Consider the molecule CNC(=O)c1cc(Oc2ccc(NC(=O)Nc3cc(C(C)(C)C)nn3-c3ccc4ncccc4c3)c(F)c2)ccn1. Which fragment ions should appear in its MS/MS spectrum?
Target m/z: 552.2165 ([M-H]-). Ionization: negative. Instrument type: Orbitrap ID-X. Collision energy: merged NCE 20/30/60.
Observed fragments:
major: 240.0769 [C13H10N3O2-]; 260.0830 [C16H10N3O-]; 265.1448 [C16H17N4-]
moderate: 125.0277; 135.0561 [C7H7N2O-]; 151.0508 [C7H7N2O2-]; 155.0611; 182.0479; 183.0559 [C11H7N2O-]; 203.0619; 239.0689; 552.2169 [C30H27FN7O3-]
minor: 532.2122 [C30H26N7O3-]
